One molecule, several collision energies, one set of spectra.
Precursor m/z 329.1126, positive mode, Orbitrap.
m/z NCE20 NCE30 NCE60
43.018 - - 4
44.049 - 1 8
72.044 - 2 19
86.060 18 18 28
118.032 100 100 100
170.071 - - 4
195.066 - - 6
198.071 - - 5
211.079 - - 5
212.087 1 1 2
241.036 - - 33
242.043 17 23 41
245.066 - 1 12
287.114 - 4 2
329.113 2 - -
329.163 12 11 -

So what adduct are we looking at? [M+H]+
Formula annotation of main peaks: 242.043 C14H9FNS+, 241.036 C14H8FNS+, 118.032 C4H8NOS+, 86.060 C4H8NO+, 72.044 C3H6NO+
Elemental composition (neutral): C18H17FN2OS
Molecular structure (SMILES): CC(=O)NCCSc1c(-c2ccc(F)cc2)[nH]c2ccccc12
Name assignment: N-[2-[[2-(4-fluorophenyl)-1H-indol-3-yl]sulfanyl]ethyl]acetamide
